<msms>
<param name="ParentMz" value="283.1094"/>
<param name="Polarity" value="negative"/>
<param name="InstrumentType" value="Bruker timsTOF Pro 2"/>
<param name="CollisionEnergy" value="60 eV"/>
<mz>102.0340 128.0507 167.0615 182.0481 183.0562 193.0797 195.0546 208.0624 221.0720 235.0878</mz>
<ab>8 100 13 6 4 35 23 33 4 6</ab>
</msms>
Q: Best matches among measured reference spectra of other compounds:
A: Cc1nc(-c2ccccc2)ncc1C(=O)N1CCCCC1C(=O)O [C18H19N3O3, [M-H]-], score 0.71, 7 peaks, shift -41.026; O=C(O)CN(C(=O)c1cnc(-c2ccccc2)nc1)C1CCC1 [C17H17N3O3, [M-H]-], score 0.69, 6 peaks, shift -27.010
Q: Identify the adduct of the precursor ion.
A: [M-H]-
Q: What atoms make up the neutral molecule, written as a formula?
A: C16H16N2O3
Q: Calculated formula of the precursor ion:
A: C16H15N2O3-
Q: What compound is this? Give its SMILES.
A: O=C(O)C1CCCCN1C(=O)c1cccc2ccncc12
